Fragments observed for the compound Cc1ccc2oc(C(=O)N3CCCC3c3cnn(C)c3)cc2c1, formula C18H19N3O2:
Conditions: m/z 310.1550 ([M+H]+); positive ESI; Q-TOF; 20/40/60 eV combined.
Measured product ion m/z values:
<mz>310.1555 228.1017 159.0443 135.0917 133.0763 108.0810 103.0544 95.0606 94.0645 93.0573 77.0384</mz>
<RelativeIntensity>43.9 19.2 100.0 20.8 2.5 2.4 28.5 7.6 5.3 2.2 7.4</RelativeIntensity>
<annotation>"C18H20N3O2+" "C14H14NO2+" "C10H7O2+" "C8H11N2+" "C8H9N2+" "C7H10N+" "C8H7+" "C5H7N2+" "C6H8N+" "C6H7N+" "C6H5+"</annotation>
